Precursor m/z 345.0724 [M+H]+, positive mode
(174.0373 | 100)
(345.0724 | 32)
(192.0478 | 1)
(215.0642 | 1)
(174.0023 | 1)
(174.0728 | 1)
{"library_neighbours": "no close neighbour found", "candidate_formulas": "C13H12F3N4O2P (+0.4 ppm), C17H16N2O2S2 (-0.6 ppm), C11H14Cl2N8O (-4.8 ppm); 61 CHNOPSFCl formulas within 5 ppm", "formula": "C17H16N2O2S2", "fragments": "174.0373 C10H8NS+", "groups": "sulfonamide; benzene ring; thiazole", "smiles": "Cc1ccc(S(=O)(=O)NCc2csc(-c3ccccc3)n2)cc1", "instrument": "Orbitrap ID-X", "collision_energy": "NCE 20%"}
